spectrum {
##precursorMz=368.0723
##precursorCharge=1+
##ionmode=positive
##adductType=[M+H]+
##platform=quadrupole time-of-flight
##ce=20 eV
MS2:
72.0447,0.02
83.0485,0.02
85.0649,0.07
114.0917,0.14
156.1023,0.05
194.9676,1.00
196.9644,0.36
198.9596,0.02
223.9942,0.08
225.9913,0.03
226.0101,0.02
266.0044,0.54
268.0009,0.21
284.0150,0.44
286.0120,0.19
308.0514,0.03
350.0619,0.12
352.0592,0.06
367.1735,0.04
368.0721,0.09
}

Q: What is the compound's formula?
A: C17H18ClNO4S
Q: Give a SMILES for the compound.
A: O=C(O)CCN(C(=O)c1sc2ccccc2c1Cl)C1CCOCC1
